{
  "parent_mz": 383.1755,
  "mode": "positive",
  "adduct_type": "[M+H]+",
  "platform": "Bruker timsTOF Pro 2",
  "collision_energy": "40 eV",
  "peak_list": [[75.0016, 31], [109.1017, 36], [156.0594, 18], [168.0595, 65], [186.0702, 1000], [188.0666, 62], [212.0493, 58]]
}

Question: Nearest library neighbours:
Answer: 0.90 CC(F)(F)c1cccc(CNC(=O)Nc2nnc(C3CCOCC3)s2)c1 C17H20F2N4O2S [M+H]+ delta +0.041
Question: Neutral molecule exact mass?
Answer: 382.1675
Question: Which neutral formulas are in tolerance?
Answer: C18H27F4O2P (-0.7 ppm), C17H26N4O4S (+2.0 ppm), C16H30O8S (+5.5 ppm), C14H27ClF4N2O3 (+9.4 ppm); 87 CHNOPSFCl formulas within 10 ppm
Question: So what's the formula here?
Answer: C17H26N4O4S
Question: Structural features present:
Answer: carboxylic acid, urea
Question: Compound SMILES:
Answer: CC(NC(=O)Nc1nnc(C2CCOCC2)s1)C1CC(C(=O)O)C1(C)C
